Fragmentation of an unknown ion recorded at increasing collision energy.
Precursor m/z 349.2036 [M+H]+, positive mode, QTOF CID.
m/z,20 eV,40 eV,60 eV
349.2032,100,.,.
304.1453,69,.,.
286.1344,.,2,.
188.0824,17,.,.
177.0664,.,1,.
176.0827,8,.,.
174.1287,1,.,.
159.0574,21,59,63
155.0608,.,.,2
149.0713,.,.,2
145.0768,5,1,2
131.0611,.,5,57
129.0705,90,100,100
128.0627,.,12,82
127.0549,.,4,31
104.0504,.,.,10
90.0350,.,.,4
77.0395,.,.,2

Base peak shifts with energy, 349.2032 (C21H25N4O+) first, then 129.0705 (C10H9+) at the top of the ramp.
Neutral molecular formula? C21H24N4O
Give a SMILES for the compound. Cc1nc2c(C(=O)NCC3(N(C)C)Cc4ccccc4C3)cccc2[nH]1
Exam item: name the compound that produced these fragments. N-{[2-(dimethylamino)-2,3-dihydro-1H-inden-2-yl]methyl}-2-methyl-1H-1,3-benzodiazole-4-carboxamide
